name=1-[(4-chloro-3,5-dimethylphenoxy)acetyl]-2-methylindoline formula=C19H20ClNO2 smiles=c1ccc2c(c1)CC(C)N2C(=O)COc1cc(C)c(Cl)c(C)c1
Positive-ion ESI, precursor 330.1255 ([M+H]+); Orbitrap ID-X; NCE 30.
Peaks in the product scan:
# major
133.0885 [C9H11N+] 134.0963 [C9H12N+] 146.0963 [C10H12N+] 169.0415 [C9H10ClO+] 175.0991 [C11H13NO+]
# moderate
118.0650 [C8H8N+] 132.0807 [C9H10N+] 174.0913 [C11H12NO+] 197.0363 [C10H10ClO2+] 330.1252 [C19H21ClNO2+]
# minor
160.0755 [C10H10NO+]
